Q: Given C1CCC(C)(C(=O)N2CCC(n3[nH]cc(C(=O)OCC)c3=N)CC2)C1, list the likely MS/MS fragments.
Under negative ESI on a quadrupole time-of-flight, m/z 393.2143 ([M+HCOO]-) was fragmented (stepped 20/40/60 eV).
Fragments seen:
strong (>30%): 154.062 347.208
medium (5-30%): 108.020 126.093 220.108
Ion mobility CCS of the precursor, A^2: 205.5
